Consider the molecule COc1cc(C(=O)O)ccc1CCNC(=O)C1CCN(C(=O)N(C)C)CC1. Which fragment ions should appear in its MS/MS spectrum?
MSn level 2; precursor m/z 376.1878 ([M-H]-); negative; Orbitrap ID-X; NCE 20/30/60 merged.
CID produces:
41.9979  17 = CNO-; 87.0556  5 = C3H7N2O-; 92.0497  3 = C6H6N-; 106.0415  38; 110.0602  17 = C6H8NO-; 113.0714  3 = C5H9N2O-; 116.0494  2 = C8H6N-; 118.0654  14 = C8H8N-; 121.0647  4; 155.1178  6 = C8H15N2O-
165.0547  3 = C9H9O3-; 177.0784  3; 192.1019  3 = C11H14NO2-; 198.1234  4 = C9H16N3O2-; 212.1070  3 = C14H14NO-; 244.1328  6 = C15H18NO2-; 300.1701  9 = C17H22N3O2-; 332.1965  10 = C18H26N3O3-; 376.1865  100 = C19H26N3O5-
